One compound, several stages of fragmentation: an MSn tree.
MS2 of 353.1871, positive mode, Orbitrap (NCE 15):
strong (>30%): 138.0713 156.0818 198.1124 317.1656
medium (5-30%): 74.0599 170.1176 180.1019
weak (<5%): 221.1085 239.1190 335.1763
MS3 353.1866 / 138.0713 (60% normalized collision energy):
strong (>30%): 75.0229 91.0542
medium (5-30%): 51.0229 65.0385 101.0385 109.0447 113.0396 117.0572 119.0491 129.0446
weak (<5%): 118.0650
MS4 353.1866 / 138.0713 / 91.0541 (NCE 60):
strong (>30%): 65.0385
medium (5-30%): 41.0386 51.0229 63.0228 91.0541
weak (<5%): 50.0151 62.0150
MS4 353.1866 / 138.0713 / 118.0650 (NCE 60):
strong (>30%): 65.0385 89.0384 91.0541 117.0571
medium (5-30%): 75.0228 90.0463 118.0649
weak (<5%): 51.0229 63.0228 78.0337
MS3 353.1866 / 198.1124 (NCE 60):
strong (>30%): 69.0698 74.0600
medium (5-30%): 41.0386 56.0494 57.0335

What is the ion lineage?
C18H26FN2O4+, minus C10H17NO4 gives C8H9FN+, minus CH2FN gives C7H7+
C18H26FN2O4+, minus C10H17NO4 gives C8H9FN+, minus FH gives C8H8N+
C18H26FN2O4+, minus C8H10FNO gives C10H16NO3+
Ion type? [M+H]+. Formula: C18H25FN2O4. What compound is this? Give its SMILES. CC(O)C(NC(=O)C1CCCC1)C(=O)NCC(O)c1ccccc1F.
